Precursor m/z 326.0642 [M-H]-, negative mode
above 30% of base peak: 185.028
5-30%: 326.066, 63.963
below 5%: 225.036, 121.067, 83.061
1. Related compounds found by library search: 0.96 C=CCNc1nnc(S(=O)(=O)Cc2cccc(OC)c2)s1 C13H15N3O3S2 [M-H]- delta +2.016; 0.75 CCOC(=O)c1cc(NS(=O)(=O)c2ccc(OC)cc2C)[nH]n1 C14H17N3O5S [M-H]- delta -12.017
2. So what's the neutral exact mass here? 327.0711
3. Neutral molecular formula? C13H17N3O3S2
4. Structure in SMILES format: CCCNc1nnc(S(=O)(=O)Cc2cccc(OC)c2)s1
5. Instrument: Bruker timsTOF Pro 2
6. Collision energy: 20 eV
7. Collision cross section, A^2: 168.9
